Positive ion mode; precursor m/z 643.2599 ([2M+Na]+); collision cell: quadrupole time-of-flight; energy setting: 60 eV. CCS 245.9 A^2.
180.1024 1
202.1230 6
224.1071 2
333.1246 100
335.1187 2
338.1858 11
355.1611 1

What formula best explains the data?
C15H22N2O3S
Identify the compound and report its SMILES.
CCNS(=O)(=O)CCNC(=O)C1CC1c1ccccc1C
